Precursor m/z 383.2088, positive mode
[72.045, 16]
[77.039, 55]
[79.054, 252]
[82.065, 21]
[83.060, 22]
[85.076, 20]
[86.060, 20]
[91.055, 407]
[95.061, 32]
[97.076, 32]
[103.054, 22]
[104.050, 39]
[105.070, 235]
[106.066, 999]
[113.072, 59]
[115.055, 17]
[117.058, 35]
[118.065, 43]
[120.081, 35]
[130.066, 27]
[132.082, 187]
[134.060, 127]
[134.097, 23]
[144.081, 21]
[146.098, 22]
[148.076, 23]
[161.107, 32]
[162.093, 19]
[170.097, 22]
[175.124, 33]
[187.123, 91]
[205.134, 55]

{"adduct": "[M+H]+", "formula": "C21H26N4O3", "precursor_ion": "C21H27N4O3+", "smiles": "NC(=O)C(c1ccccc1)N1CCN(C(C(N)=O)c2ccccc2)CC(O)C1", "name": "2-{4-[carbamoyl(phenyl)methyl]-6-hydroxy-1,4-diazepan-1-yl}-2-phenylacetamide", "instrument": "Bruker timsTOF Pro 2", "collision_energy": "60 eV", "ccs": "187.4"}
